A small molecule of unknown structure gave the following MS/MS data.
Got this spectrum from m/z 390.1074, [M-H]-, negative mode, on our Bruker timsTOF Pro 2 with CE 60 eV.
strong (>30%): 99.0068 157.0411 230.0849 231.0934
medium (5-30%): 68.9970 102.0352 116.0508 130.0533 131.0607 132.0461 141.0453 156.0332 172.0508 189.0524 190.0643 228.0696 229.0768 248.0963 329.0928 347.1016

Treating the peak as [M-H]- leaves a neutral of 390.1074 + 1.0073 = 391.1147 Da.
142 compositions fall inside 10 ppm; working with C19H16F3N3O3 (+0.8 ppm; RDBE 12).
Explaining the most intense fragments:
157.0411 C9H5N2O-, loss of C10H10F3NO2
156.0332 C9H4N2O-, loss of C10H11F3NO2
141.0453 C9H5N2-, loss of C10H10F3NO3
130.0533 C8H6N2-, loss of C11H9F3NO3
99.0068 C2H2F3O-, loss of C17H13N3O2
Fragment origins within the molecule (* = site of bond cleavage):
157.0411 *c1ccc(-c2nnco2)cc1C
99.0068 *OCC(F)(F)F
Compound: Cc1cc(-c2nnco2)ccc1NC(=O)c1ccc(COCC(F)(F)F)cc1; Formula: C19H16F3N3O3
